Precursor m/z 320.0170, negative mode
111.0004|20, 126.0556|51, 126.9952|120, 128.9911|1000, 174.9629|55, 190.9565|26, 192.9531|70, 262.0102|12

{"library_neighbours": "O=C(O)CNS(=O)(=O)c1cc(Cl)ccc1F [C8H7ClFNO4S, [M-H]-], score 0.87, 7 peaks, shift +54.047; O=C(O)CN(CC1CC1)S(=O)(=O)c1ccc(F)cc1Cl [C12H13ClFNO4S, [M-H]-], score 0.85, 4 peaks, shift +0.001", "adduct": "[M-H]-", "formula": "C12H13ClFNO4S", "precursor_ion": "C12H12ClFNO4S-", "smiles": "S(=O)(=O)(c1cccc(Cl)c1F)N(CC(=O)O)CC1CC1", "instrument": "Bruker timsTOF Pro 2", "collision_energy": "40 eV", "ccs": "166.7"}
